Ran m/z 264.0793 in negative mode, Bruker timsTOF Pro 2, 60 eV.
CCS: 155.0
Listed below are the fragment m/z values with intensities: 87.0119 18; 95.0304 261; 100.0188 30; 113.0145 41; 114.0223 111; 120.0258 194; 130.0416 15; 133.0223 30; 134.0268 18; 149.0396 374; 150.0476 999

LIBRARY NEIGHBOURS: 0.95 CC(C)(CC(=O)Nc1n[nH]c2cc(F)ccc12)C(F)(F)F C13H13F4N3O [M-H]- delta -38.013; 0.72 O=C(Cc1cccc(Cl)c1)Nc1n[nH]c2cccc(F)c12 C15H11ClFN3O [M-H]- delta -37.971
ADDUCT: [M-H]-
NEUTRAL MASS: 265.0863
FORMULA: C12H12FN3O3
FRAGMENTS: 150.0476 C7H5FN3-, 120.0258 C7H3FN-, 114.0223 C7H2N2-
RDBE: 8
SMILES: O=C(O)CCCC(=O)Nc1n[nH]c2cc(F)ccc12
